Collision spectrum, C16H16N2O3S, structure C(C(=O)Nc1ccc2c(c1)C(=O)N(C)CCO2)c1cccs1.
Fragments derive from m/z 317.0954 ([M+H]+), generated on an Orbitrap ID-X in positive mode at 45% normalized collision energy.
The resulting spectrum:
idx	mz	RA	Ion
1	317.0956	8	C16H17N2O3S+
2	219.0767	48	C11H11N2O3+
3	193.0973	29	C10H13N2O2+
4	191.0816	39	C10H11N2O2+
5	160.0393	8	C9H6NO2+
6	152.0343	8
7	134.0600	14	C8H8NO+
8	108.0444	47	C6H6NO+
9	99.0263	100	C5H7S+
10	97.0106	62	C5H5S+
11	65.0385	13	C5H5+
12	58.0651	27	C3H8N+
